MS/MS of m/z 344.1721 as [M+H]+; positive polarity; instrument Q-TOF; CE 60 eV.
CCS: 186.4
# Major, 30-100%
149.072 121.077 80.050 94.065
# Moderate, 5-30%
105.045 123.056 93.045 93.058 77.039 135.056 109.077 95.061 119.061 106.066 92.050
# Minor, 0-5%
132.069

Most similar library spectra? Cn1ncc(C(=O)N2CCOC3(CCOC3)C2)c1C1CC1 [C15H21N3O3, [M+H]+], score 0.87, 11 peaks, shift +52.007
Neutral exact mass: 343.1644
Candidate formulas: C9H23ClFN9O2 (+0.3 ppm), C17H21N5O3 (+1.1 ppm), C12H22ClN9O (+3.6 ppm), C14H27F2NO4S (+5.6 ppm); 42 CHNOPSFCl formulas within 10 ppm
Neutral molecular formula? C17H21N5O3
Assign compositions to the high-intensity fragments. 149.072 C8H9N2O+, 123.056 C6H7N2O+, 121.077 C7H9N2+, 105.045 C6H5N2+, 93.045 C5H5N2+
What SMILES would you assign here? C1(C)Cc2c(nn(C)c2C(=O)N2CC(c3nccc(O)n3)C2)C(C)O1
